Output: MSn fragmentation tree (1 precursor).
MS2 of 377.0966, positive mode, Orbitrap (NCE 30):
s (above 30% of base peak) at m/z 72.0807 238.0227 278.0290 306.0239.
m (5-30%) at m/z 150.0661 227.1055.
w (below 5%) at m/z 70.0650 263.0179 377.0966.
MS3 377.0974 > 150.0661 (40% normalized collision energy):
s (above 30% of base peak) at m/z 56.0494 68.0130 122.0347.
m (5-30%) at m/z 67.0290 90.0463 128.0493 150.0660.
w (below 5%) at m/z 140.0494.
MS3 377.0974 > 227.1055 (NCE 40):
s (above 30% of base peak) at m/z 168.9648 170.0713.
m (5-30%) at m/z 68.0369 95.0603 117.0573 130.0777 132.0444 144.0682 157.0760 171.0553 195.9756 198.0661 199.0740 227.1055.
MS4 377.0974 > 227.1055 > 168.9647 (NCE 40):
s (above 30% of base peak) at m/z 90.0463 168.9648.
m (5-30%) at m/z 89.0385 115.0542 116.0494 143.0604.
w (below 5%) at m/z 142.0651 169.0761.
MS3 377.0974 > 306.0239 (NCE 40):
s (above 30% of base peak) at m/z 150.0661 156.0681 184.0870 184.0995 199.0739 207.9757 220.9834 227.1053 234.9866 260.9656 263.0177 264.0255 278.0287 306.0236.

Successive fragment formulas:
C17H22BrN4O+ -(C10H14BrN)-> C7H8N3O+
C17H22BrN4O+ -(C4H9BrN)-> C13H13N3O+
C17H22BrN4O+ -(C4H9N)-> C13H13BrN3O+
Question: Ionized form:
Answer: [M+H]+
Question: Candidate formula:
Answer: C17H21BrN4O
Question: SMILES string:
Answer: CCn1cc(NC(=O)C(c2ccc(Br)cc2)N2CCCC2)cn1
